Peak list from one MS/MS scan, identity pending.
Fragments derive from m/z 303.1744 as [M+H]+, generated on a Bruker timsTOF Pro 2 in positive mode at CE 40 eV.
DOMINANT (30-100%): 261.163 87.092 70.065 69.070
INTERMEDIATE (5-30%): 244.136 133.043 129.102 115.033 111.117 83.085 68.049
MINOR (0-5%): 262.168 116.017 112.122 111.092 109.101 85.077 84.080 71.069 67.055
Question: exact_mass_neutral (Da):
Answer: 302.1664
Question: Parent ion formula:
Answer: C14H27N2O3S+
Question: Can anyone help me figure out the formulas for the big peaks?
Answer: 261.163 C12H25N2O2S+; 87.092 C4H11N2+; 83.085 C6H11+; 70.065 C4H8N+; 69.070 C5H9+
Question: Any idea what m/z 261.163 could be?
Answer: C12H25N2O2S+
Question: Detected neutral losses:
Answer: C2H2O (ketene) to 261.163
Question: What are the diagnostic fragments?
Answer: 70.065 = pyrrolinium (proline/pyrrolidine immonium)
Question: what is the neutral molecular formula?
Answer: C14H26N2O3S
Question: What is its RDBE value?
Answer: 3
Question: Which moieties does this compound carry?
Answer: amide; sulfonamide; pyrrolidine
Question: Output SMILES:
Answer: CC(=O)NC1CCN(S(=O)(=O)CCC2CCCCC2)C1
